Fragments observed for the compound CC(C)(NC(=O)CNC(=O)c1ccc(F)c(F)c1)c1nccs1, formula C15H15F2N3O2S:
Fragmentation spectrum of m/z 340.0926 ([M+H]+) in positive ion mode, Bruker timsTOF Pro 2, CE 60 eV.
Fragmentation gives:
strong (>30%): 126.0375 [C6H8NS+] 141.0158
medium (5-30%): 86.0064 [C3H4NS+] 98.0065 113.0203 [C6H3F2+]
